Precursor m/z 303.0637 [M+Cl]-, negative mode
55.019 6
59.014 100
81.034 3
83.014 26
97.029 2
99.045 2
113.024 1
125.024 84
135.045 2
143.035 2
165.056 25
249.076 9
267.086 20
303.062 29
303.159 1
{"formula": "C13H16O6", "class": "Lactones / Gamma butyrolactones", "smiles": "O=C1CC(O)C(C(O)C(O)C(O)c2ccccc2)O1", "name": "(4R,5S)-4-hydroxy-5-[(1S,2R,3R)-1,2,3-trihydroxy-3-phenylpropyl]oxolan-2-one", "main_genus": "Goniothalamus", "instrument": "Orbitrap ID-X", "collision_energy": "stepped or merged NCE 15/20/60"}
